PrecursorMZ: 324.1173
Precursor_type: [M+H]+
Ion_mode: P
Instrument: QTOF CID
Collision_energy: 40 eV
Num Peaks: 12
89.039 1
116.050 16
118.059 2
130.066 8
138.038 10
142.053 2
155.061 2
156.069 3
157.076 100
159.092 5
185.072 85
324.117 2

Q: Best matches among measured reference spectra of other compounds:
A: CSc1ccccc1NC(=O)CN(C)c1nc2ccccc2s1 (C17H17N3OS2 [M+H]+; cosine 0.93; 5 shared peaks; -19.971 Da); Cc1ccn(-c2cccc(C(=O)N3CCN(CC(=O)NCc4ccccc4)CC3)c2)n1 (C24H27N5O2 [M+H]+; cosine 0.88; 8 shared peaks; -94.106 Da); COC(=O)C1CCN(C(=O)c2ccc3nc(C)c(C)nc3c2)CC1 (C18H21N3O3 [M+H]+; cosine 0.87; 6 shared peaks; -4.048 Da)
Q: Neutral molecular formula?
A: C18H17N3OS
Q: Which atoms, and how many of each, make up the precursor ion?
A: C18H18N3OS+
Q: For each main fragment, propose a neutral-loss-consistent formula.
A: 185.072 C11H9N2O+, 157.076 C10H9N2+, 138.038 C7H8NS+
Q: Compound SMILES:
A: CSc1ccc(NC(=O)c2cccc(-n3ccc(C)n3)c2)cc1
Q: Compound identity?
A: 3-(3-methyl-1H-pyrazol-1-yl)-N-[4-(methylsulfanyl)phenyl]benzamide
